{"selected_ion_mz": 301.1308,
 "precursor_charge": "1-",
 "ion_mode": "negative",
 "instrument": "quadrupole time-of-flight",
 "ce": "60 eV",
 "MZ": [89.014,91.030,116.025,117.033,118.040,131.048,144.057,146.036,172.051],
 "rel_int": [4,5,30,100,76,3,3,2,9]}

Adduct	[M-H]-
Candidate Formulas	C15H18N4O3 (+0.6 ppm), C13H20F2N4S (+1.3 ppm), C12H19FN4O4 (-3.2 ppm), C13H15FN8 (-7.6 ppm); 34 CHNOPSFCl formulas within 10 ppm
Formula	C15H18N4O3
Precursor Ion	C15H17N4O3-
Fragments	172.051 C9H6N3O-, 118.040 C6H4N3-, 116.025 C6H2N3-
Smiles	COC(=O)C1CC(C)CCN1C(=O)c1ccnc2[nH]cnc12
